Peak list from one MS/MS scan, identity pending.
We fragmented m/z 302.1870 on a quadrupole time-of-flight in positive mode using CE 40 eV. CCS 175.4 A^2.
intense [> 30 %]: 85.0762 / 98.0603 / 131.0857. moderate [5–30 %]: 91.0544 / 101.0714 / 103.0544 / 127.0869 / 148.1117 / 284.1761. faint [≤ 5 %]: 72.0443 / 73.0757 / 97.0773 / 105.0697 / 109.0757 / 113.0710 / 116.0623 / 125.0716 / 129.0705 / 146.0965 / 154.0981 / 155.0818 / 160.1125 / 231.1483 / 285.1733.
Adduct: [M+H]+
Which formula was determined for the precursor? C17H24N3O2+
Assigned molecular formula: C17H23N3O2
What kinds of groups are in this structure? amide, lactam, tertiary amine, benzene ring
Suggested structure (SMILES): O=C1CCN(CC(=O)NCC2(c3ccccc3)CC2)CCN1
